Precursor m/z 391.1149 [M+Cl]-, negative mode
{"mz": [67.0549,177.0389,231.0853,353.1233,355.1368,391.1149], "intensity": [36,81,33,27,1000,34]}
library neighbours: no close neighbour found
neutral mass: 356.1460
formula: C16H19F3N4O2
fragments: 355.1368 C16H18F3N4O2-; 231.0853 C9H10F3N4-; 177.0389 C5H4F3N4-; 67.0549 C5H7-
class: Organonitrogen compounds / Amines
smiles: N1(c2nc(N3CC4C(CC(=O)O)C4C3)cc(C(F)(F)F)n2)CCC1C
name: Ketohexokinase inhibitor 1
instrument: Orbitrap ID-X
collision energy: merged NCE 15/20/60
